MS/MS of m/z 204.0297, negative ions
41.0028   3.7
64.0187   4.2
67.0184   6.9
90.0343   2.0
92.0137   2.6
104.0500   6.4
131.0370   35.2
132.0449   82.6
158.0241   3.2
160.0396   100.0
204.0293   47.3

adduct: [M-H]-
neutral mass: 205.0375
candidate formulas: C8H9F2NOS (-1.5 ppm), C10H7NO4 (-2.6 ppm), C11H8FNS (+4.0 ppm); 5 CHNOPSFCl formulas within 5 ppm
formula: C10H7NO4
fragments: 160.0396 C9H6NO2-; 132.0449 C8H6NO-; 131.0370 C8H5NO-
class: Organoheterocyclic compounds / Pyridines and derivatives
smiles: O=C(O)c1ccc(-c2ccco2)[nH]c1=O
instrument: Orbitrap ID-X
collision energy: stepped or merged NCE 20/30/60
